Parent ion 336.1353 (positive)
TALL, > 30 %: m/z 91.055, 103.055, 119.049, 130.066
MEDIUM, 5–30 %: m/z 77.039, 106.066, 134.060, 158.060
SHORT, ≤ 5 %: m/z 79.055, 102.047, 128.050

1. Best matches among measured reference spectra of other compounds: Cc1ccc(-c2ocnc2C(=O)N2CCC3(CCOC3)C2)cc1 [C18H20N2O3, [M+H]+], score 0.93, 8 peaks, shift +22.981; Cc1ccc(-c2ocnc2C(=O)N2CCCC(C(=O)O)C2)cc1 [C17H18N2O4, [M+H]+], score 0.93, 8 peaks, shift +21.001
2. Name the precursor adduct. [M+H]+
3. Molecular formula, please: C19H17N3O3
4. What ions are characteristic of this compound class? 77.039 = phenyl
5. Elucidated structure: Cc1ccc(-c2ocnc2C(=O)N(C)c2ccc(C(N)=O)cc2)cc1
6. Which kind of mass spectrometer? Bruker timsTOF Pro 2
7. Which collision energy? 60 eV
8. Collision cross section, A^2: 171.0
